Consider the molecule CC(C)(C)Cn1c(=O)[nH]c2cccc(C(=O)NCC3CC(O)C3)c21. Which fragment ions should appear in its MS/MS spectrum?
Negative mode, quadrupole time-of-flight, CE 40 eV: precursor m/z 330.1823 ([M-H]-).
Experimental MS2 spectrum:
{"mass": [117.0454,132.0325,133.0405,145.0403,146.0480,160.0521,185.1086,186.0306,188.0467,200.0834,202.0625,203.1197,215.0702,216.0778,244.1097,246.1250,259.0963,272.1051,286.1566,330.1831],
 "intensity": [12,27,100,8,14,19,27,8,70,10,24,74,14,26,60,8,17,11,42,45],
 "assignment": ["C7H5N2-","C7H4N2O-","C7H5N2O-","C8H5N2O-","C8H6N2O-","C8H6N3O-","C12H13N2-","C9H4N3O2-","C9H6N3O2-","C11H10N3O-","C10H8N3O2-","C12H15N2O-","","C11H10N3O2-","C13H14N3O2-","C13H16N3O2-","C13H13N3O3-","C14H14N3O3-","C16H20N3O2-","C18H24N3O3-"]}
Ion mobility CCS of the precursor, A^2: 185.1
